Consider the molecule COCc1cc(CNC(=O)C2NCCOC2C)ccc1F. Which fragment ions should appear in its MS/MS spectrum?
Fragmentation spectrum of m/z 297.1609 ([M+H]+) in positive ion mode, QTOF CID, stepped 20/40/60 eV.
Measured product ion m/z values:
**big peaks (> 30 %)** 100.0764 [C5H10NO+] 123.0611 [C8H8F+]
**mid-size peaks (5–30 %)** 77.0395 82.0663 [C5H8N+] 103.0547 [C8H7+] 153.0717 [C9H10FO+] 220.1141 [C13H15FNO+] 265.1358 [C14H18FN2O2+] 297.1619 [C15H22FN2O3+]
**small peaks (≤ 5 %)** 72.0816 [C4H10N+] 80.0512 97.0449 [C6H6F+] 98.0606 [C5H8NO+] 99.0680 [C5H9NO+] 237.1412 [C13H18FN2O+]
